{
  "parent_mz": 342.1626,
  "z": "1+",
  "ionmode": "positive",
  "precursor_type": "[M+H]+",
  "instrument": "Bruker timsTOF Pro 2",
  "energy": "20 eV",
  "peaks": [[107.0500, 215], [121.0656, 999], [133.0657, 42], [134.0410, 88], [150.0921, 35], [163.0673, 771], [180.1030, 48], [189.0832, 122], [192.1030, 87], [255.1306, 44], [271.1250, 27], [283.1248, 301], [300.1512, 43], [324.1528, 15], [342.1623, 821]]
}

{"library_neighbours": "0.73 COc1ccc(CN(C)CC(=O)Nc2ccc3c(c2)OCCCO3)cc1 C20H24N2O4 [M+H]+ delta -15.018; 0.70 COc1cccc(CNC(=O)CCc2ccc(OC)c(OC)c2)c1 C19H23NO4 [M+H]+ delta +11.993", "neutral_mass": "341.1540", "formula": "C19H20FN3O2", "fragments": "283.1248 C17H16FN2O+, 192.1030 C11H14NO2+, 189.0832 C11H10FN2+, 163.0673 C9H8FN2+, 134.0410 C8H5FN+", "smiles": "CC(=O)NCc1ccc(C2CCCN2Cc2ccc(C#N)cc2F)o1"}
